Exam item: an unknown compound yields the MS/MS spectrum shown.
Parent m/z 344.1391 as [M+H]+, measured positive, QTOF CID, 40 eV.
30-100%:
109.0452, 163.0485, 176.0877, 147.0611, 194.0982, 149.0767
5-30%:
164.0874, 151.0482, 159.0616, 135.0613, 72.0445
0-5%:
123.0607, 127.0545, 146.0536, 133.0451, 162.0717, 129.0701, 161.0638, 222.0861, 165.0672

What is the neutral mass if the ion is [M+H]+? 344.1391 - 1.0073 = 343.1318 Da.
Elemental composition C16H17F4N3O (+3.1 ppm, RDBE 8), picked from 57 formulas within 10 ppm.
Sub-formulas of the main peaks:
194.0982 C11H13FNO+, loss of C5H5F3N2
164.0874 C10H11FN+, loss of C6H7F3N2O
151.0482 C5H6F3N2+, loss of C11H12FNO
109.0452 C7H6F+, loss of C9H12F3N3O; fluorobenzyl
72.0445 C3H6NO+, loss of C13H12F4N2
Annotation: OC1CC(c2ccc(F)cc2)N(Cc2nccn2CC(F)(F)F)C1, C16H17F4N3O
